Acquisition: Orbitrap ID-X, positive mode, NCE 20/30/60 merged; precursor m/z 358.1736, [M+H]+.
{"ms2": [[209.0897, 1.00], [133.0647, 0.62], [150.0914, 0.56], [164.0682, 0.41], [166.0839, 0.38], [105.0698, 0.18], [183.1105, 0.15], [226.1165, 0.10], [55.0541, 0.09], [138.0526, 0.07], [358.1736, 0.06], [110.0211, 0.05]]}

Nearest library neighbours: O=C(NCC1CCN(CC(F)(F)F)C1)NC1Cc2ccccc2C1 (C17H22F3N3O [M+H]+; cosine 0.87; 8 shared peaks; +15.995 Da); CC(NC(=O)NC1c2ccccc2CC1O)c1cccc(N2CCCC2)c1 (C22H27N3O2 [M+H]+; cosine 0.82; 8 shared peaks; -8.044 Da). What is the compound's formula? C17H22F3N3O2. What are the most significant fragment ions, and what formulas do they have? 209.0897 C8H12F3N2O+; 150.0914 C9H12NO+; 133.0647 C9H9O+. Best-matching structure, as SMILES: O=C(NCC1CCN(CC(F)(F)F)C1)NC1c2ccccc2CC1O.
